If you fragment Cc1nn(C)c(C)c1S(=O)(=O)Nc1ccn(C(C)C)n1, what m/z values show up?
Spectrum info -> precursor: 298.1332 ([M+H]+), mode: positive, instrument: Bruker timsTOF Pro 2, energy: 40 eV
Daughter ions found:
82.040[100] [C3H4N3+]
111.092[92] [C6H11N2+]
173.038[63] [C6H9N2O2S+]
109.077[50] [C6H9N2+]
190.109[28]
146.003[20] [C3H4N3O2S+]
124.087[14] [C6H10N3+]
